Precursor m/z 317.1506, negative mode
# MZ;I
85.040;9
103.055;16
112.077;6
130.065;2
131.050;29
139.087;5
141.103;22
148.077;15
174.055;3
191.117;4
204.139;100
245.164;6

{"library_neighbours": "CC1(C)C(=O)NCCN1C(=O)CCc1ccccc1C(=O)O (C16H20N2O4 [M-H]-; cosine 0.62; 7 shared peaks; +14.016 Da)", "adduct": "[M-H]-", "neutral_mass": "318.1580", "formula": "C17H22N2O4", "smiles": "CC(C)C1C(=O)NCCN1C(=O)CCc1ccc(C(=O)O)cc1", "instrument": "Bruker timsTOF Pro 2", "collision_energy": "40 eV", "ccs": "183.2"}
